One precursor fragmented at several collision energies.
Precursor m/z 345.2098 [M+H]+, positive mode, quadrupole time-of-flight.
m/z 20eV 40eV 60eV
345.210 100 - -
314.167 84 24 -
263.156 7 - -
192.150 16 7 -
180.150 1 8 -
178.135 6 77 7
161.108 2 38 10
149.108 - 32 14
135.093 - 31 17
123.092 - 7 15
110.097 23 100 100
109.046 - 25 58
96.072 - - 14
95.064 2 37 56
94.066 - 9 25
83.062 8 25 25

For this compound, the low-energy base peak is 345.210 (C19H26FN4O+) and the high-energy base peak is 110.097 (C7H12N+).
What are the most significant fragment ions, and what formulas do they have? 314.167 C18H21FN3O+; 110.097 C7H12N+; 109.046 C7H6F+; 83.062 C4H7N2+
Chemical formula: C19H25FN4O
What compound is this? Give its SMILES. CN1CCCC(CNC(=O)Cc2ccc(F)cc2)C1c1cncn1C
Known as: 2-(4-fluorophenyl)-N-{[(2R,3S)-1-methyl-2-(1-methyl-1H-imidazol-5-yl)piperidin-3-yl]methyl}acetamide
